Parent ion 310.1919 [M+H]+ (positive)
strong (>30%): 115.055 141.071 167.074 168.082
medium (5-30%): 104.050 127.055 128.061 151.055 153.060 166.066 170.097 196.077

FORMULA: C19H23N3O
NAME: 1-[1-(2-methyl-6-phenylpyridine-3-carbonyl)piperidin-4-yl]methanamine
SMILES: N1(C(=O)c2ccc(-c3ccccc3)nc2C)CCC(CN)CC1
INSTRUMENT: Bruker timsTOF Pro 2
COLLISION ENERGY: 60 eV
CCS: 182.3
